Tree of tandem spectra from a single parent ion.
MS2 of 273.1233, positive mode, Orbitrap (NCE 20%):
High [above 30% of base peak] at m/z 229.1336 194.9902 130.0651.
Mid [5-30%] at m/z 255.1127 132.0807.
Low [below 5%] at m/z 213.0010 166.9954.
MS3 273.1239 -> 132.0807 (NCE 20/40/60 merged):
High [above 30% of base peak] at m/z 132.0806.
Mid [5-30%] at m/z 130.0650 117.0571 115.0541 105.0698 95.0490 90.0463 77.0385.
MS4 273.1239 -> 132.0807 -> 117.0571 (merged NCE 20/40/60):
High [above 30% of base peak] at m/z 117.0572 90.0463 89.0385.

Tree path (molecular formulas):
C15H17N2O3+ -(C6H7NO3)-> C9H10N+ -(CH3)-> C8H7N+
Question: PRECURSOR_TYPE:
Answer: [M+H]+
Question: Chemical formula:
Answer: C15H16N2O3
Question: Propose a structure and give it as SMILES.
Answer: O=C(O)c1cn(CC(=O)N2CCCC2)c2ccccc12
